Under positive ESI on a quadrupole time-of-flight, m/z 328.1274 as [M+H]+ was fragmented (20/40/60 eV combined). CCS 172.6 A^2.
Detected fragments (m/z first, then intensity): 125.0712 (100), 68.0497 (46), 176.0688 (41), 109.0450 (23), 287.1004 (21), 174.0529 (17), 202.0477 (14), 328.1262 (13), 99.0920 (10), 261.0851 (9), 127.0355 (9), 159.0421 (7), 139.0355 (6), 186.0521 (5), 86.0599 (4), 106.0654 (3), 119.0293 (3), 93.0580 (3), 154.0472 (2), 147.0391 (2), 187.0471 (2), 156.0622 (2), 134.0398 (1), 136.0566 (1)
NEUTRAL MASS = 327.1195
FORMULA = C15H16F3N3O2
FRAGMENTS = 176.0688 C8H9F3N+; 125.0712 C6H9N2O+; 68.0497 C4H6N+
SMILES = CC(CC#N)N(C)C(=O)C(=O)Nc1cccc(CC(F)(F)F)c1
